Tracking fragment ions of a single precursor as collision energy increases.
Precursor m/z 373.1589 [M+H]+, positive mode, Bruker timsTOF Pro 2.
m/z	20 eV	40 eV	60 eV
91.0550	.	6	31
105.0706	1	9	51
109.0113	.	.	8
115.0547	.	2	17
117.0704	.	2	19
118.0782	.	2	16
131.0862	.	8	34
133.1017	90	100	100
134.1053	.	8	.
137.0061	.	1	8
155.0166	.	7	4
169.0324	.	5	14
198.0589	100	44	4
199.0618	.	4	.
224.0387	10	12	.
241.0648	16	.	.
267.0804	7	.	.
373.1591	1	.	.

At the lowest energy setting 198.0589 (C9H12NO2S+) is the base peak; at the highest, 133.1017 (C10H13+) is.
Key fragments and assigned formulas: 224.0387 C10H10NO3S+, 198.0589 C9H12NO2S+, 169.0324 C8H9O2S+, 133.1017 C10H13+, 131.0862 C10H11+, 118.0782 C9H10+, 117.0704 C9H9+, 115.0547 C9H7+. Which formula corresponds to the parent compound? C20H24N2O3S. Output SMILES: Cc1cccc(C(C)NC(=O)N2CCS(=O)(=O)c3ccccc3C2)c1C.
